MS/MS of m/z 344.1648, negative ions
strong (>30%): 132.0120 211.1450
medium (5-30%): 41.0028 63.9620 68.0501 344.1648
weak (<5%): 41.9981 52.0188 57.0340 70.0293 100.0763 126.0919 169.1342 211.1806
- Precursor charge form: [M-H]-
- Give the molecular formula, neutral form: C15H27N3O4S
- Peak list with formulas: 211.1450 C11H19N2O2-, 132.0120 C4H6NO2S-, 68.0501 C4H6N-, 63.9620 O2S-, 41.0028 C2HO-
- Which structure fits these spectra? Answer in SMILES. CC(C)N1C(=O)CN(C(=O)CC2(C)CCS(=O)(=O)N2)CC1(C)C
- Instrument: Orbitrap ID-X
- CE: stepped or merged NCE 15/20/60
